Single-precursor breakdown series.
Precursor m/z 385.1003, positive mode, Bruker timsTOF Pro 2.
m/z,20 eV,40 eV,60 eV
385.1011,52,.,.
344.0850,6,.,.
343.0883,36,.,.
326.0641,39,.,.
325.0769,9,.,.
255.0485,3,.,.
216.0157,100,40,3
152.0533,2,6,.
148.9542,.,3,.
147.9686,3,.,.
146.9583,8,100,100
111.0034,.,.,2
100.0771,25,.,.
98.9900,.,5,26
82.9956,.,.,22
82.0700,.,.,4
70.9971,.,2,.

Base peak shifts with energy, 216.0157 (C8H10NO2S2+) first, then 146.9583 (C4H3O2S2+) at the top of the ramp.
Question: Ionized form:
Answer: [M+H]+
Question: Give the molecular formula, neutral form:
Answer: C15H20N4O4S2
Question: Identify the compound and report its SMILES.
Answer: CC(=O)NC(C)(C)c1noc(C2CCCN2S(=O)(=O)c2cccs2)n1
Question: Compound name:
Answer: N-(2-{5-[1-(thiophene-2-sulfonyl)pyrrolidin-2-yl]-1,2,4-oxadiazol-3-yl}propan-2-yl)acetamide
